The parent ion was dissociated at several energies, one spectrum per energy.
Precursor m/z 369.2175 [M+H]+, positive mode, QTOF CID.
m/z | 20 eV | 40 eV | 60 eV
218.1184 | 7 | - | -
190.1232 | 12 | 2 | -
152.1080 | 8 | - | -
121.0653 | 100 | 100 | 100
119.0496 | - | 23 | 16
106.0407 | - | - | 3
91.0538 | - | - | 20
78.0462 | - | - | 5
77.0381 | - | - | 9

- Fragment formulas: 190.1232 C12H16NO+, 121.0653 C8H9O+, 119.0496 C8H7O+, 91.0538 C7H7+
- State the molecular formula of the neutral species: C22H28N2O3
- SMILES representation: COc1ccc(CN(C)C(=O)C(NC(=O)c2cccc(C)c2)C(C)C)cc1
